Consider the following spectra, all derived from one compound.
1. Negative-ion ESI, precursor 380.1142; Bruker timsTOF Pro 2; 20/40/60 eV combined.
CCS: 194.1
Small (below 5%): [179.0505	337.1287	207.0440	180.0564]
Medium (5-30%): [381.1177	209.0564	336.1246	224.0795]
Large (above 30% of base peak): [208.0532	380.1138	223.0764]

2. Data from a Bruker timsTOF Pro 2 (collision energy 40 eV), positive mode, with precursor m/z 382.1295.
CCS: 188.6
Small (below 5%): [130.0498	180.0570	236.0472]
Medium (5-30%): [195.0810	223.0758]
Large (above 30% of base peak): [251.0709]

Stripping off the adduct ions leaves 381.1215 from 380.1142 as [M-H]-; 381.1222 from 382.1295 as [M+H]+.
Question: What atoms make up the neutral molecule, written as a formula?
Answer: C21H19NO6
Question: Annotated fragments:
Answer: from the [M+H]+ precursor, 251.0709 C16H11O3+, 223.0758 C15H11O2+, 195.0810 C14H11O+
Question: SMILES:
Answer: COc1ccc2c(-c3ccccc3)c(C(=O)N3CCOC(C(=O)O)C3)oc2c1
